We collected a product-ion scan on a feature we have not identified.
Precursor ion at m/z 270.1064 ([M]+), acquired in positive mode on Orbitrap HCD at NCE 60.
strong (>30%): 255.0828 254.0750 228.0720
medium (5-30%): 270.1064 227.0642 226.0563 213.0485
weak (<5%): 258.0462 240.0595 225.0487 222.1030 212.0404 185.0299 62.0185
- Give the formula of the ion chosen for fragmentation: C15H16N3S+
- Which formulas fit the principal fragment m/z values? 255.0828 C14H13N3S+, 254.0750 C14H12N3S+, 240.0595 C13H10N3S+, 228.0720 C13H12N2S+, 227.0642 C13H11N2S+, 226.0563 C13H10N2S+, 225.0487 C13H9N2S+
- Losses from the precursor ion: CH3 (a methyl radical) to 255.0828; C2H7N (dimethylamine or ethylamine) to 225.0487
- Candidate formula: C15H16N3S+
- Inferred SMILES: CNc1ccc2nc3ccc(=[N+](C)C)cc-3sc2c1
